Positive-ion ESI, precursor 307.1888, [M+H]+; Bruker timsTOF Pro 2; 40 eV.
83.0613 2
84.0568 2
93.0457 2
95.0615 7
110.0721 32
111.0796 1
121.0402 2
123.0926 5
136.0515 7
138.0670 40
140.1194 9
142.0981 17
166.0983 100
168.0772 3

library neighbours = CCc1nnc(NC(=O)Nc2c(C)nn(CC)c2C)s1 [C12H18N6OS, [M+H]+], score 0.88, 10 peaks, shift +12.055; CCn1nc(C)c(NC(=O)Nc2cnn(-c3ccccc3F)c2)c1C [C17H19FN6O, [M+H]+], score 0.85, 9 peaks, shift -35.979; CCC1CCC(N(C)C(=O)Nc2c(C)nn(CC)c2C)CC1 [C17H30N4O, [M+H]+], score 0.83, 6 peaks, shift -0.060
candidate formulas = C12H27N4O3P (-1.8 ppm), C13H27ClN4O2 (-2.4 ppm), C14H22N6O2 (+3.6 ppm), C19H24F2O (+6.5 ppm); 18 CHNOPSFCl formulas within 10 ppm
formula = C14H22N6O2
fragments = 166.0983 C8H12N3O+, 142.0981 C6H12N3O+, 140.1194 C7H14N3+, 138.0670 C6H8N3O+, 136.0515 C6H6N3O+, 123.0926 C7H11N2+, 110.0721 C5H8N3+, 95.0615 C5H7N2+
smiles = CCn1nc(C)c(NC(=O)Nc2ccn(CCOC)n2)c1C
